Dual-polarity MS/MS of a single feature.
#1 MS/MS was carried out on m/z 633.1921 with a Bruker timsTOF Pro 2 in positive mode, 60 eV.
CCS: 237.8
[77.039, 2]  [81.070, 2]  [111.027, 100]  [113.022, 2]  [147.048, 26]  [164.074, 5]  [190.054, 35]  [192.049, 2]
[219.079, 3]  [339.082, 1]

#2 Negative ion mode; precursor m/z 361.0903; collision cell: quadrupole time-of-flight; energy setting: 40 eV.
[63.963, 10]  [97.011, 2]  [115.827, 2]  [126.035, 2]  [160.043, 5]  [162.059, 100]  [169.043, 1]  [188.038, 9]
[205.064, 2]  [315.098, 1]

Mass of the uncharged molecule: 316.0924 from 633.1921 as [2M+H]+; 316.0921 from 361.0903 as [M+HCOO]-.
So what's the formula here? C13H20N2O3S2. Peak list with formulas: from the [2M+H]+ precursor, 190.054 C7H12NO3S+, 164.074 C6H14NO2S+, 147.048 C6H11O2S+, 111.027 C6H7S+. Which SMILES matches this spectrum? Cc1ccsc1CNC(=O)NCC1CCS(=O)(=O)CC1.
